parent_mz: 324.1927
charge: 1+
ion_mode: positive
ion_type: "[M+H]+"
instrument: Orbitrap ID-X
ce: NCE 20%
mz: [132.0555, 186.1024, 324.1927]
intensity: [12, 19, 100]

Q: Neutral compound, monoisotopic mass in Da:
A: 323.1858
Q: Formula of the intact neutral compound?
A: C17H21N7
Q: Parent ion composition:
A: C17H22N7+
Q: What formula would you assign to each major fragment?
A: 186.1024 C11H12N3+; 132.0555 C7H6N3+
Q: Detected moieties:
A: nitrile, pyridine, piperidine, pyrimidine
Q: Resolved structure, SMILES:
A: CN(C)c1cc(NC2CCN(c3cc(C#N)ccn3)CC2)ncn1
